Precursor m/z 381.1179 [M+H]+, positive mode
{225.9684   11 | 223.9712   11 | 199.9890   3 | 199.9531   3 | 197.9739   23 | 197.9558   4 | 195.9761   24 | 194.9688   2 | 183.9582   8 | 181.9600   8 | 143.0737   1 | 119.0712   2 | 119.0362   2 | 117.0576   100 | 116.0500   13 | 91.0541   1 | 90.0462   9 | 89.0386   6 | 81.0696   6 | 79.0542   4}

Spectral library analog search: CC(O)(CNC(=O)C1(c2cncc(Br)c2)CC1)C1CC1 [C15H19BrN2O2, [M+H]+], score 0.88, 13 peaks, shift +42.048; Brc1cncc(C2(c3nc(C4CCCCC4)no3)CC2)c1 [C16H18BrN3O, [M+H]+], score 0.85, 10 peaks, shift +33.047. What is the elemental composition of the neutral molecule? C18H25BrN2O2. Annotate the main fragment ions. 223.9712 C9H7BrNO+, 195.9761 C8H7BrN+, 181.9600 C7H5BrN+, 117.0576 C8H7N+, 116.0500 C8H6N+. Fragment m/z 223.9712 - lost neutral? C9H19NO. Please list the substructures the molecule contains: amide, pyridine, aryl bromide. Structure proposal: CC(C)OC1CC(NC(=O)C2(c3cncc(Br)c3)CC2)C1(C)C. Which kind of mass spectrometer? Bruker timsTOF Pro 2. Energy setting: 60 eV. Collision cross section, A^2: 197.1.
